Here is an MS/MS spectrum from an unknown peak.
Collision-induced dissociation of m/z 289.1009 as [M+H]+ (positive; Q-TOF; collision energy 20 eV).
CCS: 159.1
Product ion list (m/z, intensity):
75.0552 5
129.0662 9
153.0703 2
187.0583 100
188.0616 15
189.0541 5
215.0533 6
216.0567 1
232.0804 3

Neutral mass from [M+H]+: 289.1009 - 1.0073 = 288.0936 Da.
Taking C15H16N2O2S from the 45 candidates at 10 ppm (+1.3 ppm error, RDBE 9).
Can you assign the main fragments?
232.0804 C13H14NOS+, loss of C2H3NO
215.0533 C13H11OS+, loss of C2H6N2O
187.0583 C12H11S+, loss of C3H6N2O2
129.0662 C5H9N2O2+, loss of C10H8S
75.0552 C2H7N2O+, loss of C13H10OS
Which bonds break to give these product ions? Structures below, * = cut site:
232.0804 *NC(=O)C(C)Sc1ccc2ccccc2c1
215.0533 *C(=O)C(C)Sc1ccc2ccccc2c1
187.0583 *C(C)Sc1ccc2ccccc2c1
129.0662 *C(C)C(=O)NC(=O)NC
Hence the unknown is CNC(=O)NC(=O)C(C)Sc1ccc2ccccc2c1, corresponding to C15H16N2O2S.
